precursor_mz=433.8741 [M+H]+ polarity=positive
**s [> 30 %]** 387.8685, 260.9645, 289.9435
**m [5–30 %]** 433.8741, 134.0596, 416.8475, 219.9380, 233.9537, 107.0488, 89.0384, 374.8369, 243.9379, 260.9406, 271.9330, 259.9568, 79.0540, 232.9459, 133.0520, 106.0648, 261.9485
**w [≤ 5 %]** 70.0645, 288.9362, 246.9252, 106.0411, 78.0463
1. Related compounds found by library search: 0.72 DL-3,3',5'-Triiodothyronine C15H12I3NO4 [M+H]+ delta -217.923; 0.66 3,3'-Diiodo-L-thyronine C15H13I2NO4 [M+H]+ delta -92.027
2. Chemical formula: C9H9I2NO3
3. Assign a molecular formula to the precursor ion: C9H10I2NO3+
4. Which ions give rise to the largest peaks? 416.8475 C9H7I2O3+, 387.8685 C8H8I2NO+, 289.9435 C9H7IO3+, 260.9645 C8H8INO+, 134.0596 C8H8NO+
5. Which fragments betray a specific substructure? 107.0488 = hydroxybenzyl
6. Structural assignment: NC(Cc1cc(I)c(O)c(I)c1)C(=O)O
7. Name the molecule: 3,5-Diiodo-L-tyrosine
8. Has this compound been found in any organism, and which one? Homo sapiens
9. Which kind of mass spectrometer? Orbitrap ID-X, MSn scans merged into one pseudo-MS2
10. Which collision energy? stepped or merged NCE 20/30/40/60
